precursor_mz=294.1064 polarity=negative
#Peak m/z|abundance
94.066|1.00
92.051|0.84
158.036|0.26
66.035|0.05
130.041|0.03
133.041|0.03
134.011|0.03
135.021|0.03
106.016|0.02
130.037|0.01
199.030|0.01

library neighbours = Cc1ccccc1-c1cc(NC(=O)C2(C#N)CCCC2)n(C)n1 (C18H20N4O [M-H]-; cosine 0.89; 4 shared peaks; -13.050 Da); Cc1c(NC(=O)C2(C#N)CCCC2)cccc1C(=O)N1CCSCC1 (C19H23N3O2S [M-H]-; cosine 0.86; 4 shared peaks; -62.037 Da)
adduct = [M-H]-
formula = C14H15F2N3O2
fragments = 158.036 C8H4N3O-, 130.041 C7H4N3-, 94.066 C6H8N-, 92.051 C6H6N-, 66.035 C4H4N-
groups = amide, nitrile, pyridine
smiles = N#CC1(C(=O)Nc2cccc(OCC(F)F)n2)CCCC1
instrument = Bruker timsTOF Pro 2
collision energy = 40 eV
ccs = 167.6
